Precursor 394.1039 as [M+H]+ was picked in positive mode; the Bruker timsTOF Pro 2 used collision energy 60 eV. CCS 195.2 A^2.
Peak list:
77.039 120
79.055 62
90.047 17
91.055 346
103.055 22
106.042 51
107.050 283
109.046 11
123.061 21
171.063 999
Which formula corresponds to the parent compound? C18H17F2N3O3S. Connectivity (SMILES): c1(NCc2cccc(OCC(F)F)c2)ncnc2ccc(S(C)(=O)=O)cc12.
